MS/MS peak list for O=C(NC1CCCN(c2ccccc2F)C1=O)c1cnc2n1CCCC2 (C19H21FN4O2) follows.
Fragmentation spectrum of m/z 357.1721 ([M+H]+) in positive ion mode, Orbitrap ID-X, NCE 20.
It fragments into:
357.1724	100
166.0977	14
123.0917	7
164.0873	4
149.0711	2
